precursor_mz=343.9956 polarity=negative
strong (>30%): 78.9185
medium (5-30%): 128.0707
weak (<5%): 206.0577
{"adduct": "[M-H]-", "formula": "C13H16BrNO3S", "diagnostic_ions": "78.9185 = bromide", "smiles": "CC(C(=O)N1CCC(C)(C(=O)O)C1)c1ccc(Br)s1", "instrument": "Bruker timsTOF Pro 2", "collision_energy": "60 eV", "ccs": "176.1"}
